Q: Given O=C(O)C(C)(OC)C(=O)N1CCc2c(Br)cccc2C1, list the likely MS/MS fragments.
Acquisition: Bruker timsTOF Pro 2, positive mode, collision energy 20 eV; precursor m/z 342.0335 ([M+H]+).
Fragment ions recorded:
103.0400; 8
209.9904; 76
212.0089; 9
296.0282; 100
342.0354; 24
Ion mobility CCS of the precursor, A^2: 164.8
